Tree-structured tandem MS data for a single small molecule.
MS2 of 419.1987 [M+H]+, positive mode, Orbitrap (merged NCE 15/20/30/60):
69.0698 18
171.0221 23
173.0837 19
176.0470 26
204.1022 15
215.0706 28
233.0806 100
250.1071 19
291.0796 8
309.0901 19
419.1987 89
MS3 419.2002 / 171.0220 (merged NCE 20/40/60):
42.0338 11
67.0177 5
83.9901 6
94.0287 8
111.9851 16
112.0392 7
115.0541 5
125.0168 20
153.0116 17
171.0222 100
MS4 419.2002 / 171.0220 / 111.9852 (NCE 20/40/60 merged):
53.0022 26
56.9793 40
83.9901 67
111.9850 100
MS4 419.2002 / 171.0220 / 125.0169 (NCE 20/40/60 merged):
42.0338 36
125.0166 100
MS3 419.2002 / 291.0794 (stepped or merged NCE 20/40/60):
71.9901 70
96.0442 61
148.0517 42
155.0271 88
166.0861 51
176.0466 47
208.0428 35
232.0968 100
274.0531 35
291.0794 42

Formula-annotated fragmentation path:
C22H31N2O4S+, minus C16H24O2 gives C6H7N2O2S+, minus C2H5NO gives C4H2NOS+
C22H31N2O4S+, minus C16H24O2 gives C6H7N2O2S+, minus CH2O2 gives C5H5N2S+
C22H31N2O4S+, minus C8H16O gives C14H15N2O3S+
formula	C22H30N2O4S
name	3,4-dimethylcyclohexyl 4-(2,5-dimethoxyphenyl)-6-methyl-2-thioxo-1,2,3,4-tetrahydropyrimidine-5-carboxylate
smiles	COc1ccc(OC)c(C2NC(=S)NC(C)=C2C(=O)OC2CCC(C)C(C)C2)c1
